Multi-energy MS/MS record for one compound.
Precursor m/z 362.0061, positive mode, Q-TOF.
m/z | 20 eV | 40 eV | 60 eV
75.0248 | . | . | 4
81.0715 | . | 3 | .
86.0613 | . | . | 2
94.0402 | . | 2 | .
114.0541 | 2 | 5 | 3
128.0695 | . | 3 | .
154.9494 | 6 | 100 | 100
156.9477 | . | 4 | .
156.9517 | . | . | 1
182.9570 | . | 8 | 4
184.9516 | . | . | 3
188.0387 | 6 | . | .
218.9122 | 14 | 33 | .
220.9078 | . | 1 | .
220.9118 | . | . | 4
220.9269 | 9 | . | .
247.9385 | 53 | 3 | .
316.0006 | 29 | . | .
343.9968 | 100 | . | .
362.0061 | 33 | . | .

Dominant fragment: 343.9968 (C13H15BrNO3S+) at low energy, 154.9494 (C6H4Br+) at high energy.
Which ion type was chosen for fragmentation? [M+H]+
Annotate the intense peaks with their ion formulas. 343.9968 C13H15BrNO3S+, 316.0006 C12H15BrNO2S+, 247.9385 C7H7BrNO2S+, 218.9122 C6H4BrO2S+, 154.9494 C6H4Br+
Molecular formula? C13H16BrNO4S
Structure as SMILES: N1(S(=O)(=O)c2ccccc2Br)CCC(C(=O)O)C1CC
